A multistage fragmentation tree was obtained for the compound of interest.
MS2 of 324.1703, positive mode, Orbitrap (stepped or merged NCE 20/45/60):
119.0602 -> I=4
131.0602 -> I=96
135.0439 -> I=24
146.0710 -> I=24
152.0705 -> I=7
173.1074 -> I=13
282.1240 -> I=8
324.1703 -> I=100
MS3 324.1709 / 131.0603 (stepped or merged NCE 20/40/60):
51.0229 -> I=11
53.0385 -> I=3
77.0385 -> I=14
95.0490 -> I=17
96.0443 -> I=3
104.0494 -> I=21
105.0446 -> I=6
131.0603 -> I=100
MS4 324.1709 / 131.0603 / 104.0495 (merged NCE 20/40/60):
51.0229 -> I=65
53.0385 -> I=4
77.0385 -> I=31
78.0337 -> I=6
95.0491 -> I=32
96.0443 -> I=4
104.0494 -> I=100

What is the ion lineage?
C19H22N3O2+, minus C11H15NO2 gives C8H7N2+, minus CHN gives C7H6N+
ADDUCT	[M+H]+
FORMULA	C19H21N3O2
SMILES	COc1ccccc1C(=O)NCc1ccc2c(c1)ncn2C(C)C
NAME	2-METHOXY-N-{[1-(PROPAN-2-YL)-1H-1,3-BENZODIAZOL-5-YL]METHYL}BENZAMIDE
